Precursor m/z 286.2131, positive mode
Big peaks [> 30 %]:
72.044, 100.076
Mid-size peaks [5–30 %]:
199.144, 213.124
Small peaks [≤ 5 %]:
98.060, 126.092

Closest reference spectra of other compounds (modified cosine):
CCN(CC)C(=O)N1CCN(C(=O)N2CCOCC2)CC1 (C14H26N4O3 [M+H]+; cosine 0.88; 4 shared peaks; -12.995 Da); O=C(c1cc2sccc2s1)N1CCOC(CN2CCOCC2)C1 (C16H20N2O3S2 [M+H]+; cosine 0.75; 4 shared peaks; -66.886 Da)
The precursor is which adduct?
[M+H]+
Neutral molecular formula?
C14H27N3O3
Which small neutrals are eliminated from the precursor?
C4H11N (diethylamine) to 213.124; C4H9NO (morpholine) to 199.144
Notable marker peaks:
100.076 = methylene-morpholinium
Give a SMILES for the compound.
CCN(CC)C(=O)N1CCOC(CN2CCOCC2)C1
Which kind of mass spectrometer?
Bruker timsTOF Pro 2
Energy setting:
40 eV
Collision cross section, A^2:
161.9
